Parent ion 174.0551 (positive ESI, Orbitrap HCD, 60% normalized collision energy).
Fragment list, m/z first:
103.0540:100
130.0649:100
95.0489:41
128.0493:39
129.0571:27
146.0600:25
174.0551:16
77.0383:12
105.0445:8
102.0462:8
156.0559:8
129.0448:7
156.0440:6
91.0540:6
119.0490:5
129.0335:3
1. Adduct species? [M+H]+
2. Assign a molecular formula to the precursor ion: C10H8NO2+
3. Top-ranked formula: C10H7NO2
4. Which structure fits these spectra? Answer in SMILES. O=C(O)c1cccc2cnccc12
5. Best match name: Isoquinoline-5-carboxylic acid
